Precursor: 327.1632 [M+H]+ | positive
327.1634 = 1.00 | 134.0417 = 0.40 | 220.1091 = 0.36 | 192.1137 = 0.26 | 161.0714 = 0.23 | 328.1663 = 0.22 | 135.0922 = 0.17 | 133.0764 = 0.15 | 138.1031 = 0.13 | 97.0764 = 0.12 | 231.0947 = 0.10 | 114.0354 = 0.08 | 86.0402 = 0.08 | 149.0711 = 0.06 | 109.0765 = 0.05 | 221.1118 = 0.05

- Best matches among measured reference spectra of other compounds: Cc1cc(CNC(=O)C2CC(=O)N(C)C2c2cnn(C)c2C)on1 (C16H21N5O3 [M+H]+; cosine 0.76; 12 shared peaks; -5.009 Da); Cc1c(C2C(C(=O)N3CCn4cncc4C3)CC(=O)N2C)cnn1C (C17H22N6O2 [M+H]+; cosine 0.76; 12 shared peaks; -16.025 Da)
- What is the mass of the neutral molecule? 326.1554
- Molecular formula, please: C15H20F2N4O2
- Which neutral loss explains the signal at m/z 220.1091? C4H7F2N
- Propose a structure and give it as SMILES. Cc1c(C2C(C(=O)N3CCC(F)(F)C3)CC(=O)N2C)cnn1C
- MS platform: Bruker timsTOF Pro 2
- Which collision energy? 20/40/60 eV combined
- Collision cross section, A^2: 179.8
